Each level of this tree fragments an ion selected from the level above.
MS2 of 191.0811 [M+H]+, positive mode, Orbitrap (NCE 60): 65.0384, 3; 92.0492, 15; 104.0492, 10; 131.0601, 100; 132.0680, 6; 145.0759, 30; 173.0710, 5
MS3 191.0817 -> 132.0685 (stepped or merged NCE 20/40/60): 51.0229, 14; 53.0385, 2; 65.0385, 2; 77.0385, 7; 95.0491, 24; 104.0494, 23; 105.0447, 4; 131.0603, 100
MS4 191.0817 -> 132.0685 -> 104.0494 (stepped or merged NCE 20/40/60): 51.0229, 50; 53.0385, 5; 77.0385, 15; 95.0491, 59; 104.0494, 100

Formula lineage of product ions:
C10H11N2O2+ -(C2H3O2)-> C8H8N2+ -(CH2N)-> C7H6N+
Question: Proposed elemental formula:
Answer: C10H10N2O2
Question: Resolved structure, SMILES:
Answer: O=C(O)CCc1nc2ccccc2[nH]1
Question: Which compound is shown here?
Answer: Procodazole
